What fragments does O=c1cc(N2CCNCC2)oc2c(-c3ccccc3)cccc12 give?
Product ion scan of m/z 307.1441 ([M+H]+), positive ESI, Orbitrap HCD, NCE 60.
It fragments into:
42.034 23 C2H4N+
56.050 27 C3H6N+
68.050 59 C4H6N+
70.065 78 C4H8N+
111.092 30
141.070 41
197.060 100 C13H9O2+
223.076 22 C15H11O2+
